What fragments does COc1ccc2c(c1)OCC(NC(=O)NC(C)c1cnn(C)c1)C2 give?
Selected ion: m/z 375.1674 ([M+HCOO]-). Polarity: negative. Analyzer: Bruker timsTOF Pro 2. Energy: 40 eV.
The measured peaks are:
Abundant (over 30%): 178.0874 | Less abundant (5 to 30%): 121.0287 121.0483 149.0844 | Low abundance (up to 5%): 163.0637 176.0866
CCS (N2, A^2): 198.6
